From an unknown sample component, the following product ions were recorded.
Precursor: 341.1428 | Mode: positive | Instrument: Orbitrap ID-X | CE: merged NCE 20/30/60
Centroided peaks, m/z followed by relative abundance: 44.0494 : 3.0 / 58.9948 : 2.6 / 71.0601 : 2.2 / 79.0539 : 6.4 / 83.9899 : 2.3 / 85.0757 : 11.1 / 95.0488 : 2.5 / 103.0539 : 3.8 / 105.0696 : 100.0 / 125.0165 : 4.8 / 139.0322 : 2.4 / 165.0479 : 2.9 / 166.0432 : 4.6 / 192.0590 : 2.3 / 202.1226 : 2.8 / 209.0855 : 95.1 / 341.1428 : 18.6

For [M+H]+ the neutral molecule weighs 341.1428 - 1.0073 = 340.1355.
formula_candidates=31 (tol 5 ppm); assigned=C18H20N4OS; error=-0.8 ppm; rdbe=11
Assign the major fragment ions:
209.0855 C9H13N4S+, loss of C9H8O
166.0432 C7H8N3S+, loss of C11H13NO
125.0165 C5H5N2S+, loss of C13H16N2O
105.0696 C8H9+, loss of C10H12N4OS
103.0539 C8H7+, loss of C10H14N4OS
85.0757 C4H9N2+, loss of C14H12N2OS
79.0539 C6H7+, loss of C12H14N4OS
Substructures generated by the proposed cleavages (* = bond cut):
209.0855 *N1CCN(c2snc(C)c2C#N)CC1
125.0165 *c1snc(C)c1C#N
105.0696 *Cc1ccc(C)cc1
103.0539 *Cc1ccc(C)cc1
We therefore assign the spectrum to Cc1ccc(CC(=O)N2CCN(c3snc(C)c3C#N)CC2)cc1, a compound of formula C18H20N4OS.
